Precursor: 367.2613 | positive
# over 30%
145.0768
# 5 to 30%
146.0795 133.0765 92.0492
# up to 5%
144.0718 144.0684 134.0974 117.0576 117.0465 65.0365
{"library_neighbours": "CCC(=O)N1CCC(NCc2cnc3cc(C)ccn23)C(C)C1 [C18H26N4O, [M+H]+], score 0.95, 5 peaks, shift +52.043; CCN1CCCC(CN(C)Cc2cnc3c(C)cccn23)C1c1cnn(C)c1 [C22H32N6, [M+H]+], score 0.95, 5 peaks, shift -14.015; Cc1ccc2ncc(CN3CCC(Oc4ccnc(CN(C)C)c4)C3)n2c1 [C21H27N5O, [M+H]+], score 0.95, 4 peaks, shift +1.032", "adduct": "[M+H]+", "neutral_mass": "366.2532", "candidate_formulas": "C18H39FN2S2 (+0.4 ppm), C21H30N6 (+2.3 ppm), C22H35FO3 (-8.2 ppm); 25 CHNOPSFCl formulas within 10 ppm", "formula": "C21H30N6", "fragments": "145.0768 C9H9N2+, 133.0765 C8H9N2+, 92.0492 C6H6N+", "rdbe": "10", "smiles": "Cc1cccn2c(CN(C)CC3CCCN(C)C3c3cnn(C)c3)cnc12", "instrument": "Bruker timsTOF Pro 2", "collision_energy": "60 eV", "ccs": "183.6"}
